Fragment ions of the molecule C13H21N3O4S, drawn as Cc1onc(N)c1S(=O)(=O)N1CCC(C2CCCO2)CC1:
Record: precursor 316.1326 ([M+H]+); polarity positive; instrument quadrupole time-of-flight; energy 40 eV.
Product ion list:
STRONG: 190.029 / 161.002 | MEDIUM: 173.002 / 93.071 | WEAK: 154.123 / 95.085 / 82.067 / 79.055
